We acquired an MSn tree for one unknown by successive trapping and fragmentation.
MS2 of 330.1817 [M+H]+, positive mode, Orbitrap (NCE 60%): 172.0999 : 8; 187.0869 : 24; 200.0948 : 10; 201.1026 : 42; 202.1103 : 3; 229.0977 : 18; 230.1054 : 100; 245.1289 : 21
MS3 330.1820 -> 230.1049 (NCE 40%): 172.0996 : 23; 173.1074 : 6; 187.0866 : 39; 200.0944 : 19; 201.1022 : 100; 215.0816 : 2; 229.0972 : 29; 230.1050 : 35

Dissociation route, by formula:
C18H24N3O3+ -(C5H10NO)-> C13H14N2O2+
What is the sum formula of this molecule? C18H23N3O3
Structure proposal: c12nc(C)c3c(c1cc(OC)cc2OC)CN(C(=O)NC(C)C)C3
